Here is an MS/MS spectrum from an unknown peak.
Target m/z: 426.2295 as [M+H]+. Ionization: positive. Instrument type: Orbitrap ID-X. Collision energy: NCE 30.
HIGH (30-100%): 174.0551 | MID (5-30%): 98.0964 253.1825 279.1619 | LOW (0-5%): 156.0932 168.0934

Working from [M+H]+: M = 426.2295 - 1.0073 = 425.2222 Da.
Mass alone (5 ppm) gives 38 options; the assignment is C23H28FN5O2, error -1.1 ppm, RDBE 12.
Interpretation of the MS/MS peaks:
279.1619 C14H20FN4O+, loss of C9H9NO
253.1825 C13H22FN4+, loss of C10H7NO2
174.0551 C10H8NO2+, loss of C13H21FN4
98.0964 C6H12N+, loss of C17H17FN4O2
For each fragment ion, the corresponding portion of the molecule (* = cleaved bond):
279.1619 *C(=O)N1CCC(CN(C)c2ncnc(CC)c2F)CC1
253.1825 *N1CCC(CN(C)c2ncnc(CC)c2F)CC1
174.0551 *C(=O)c1[nH]c2ccccc2c1OC
98.0964 *CC1CCN(*)CC1
Compound: CCc1ncnc(N(C)CC2CCN(C(=O)c3[nH]c4ccccc4c3OC)CC2)c1F; Formula: C23H28FN5O2
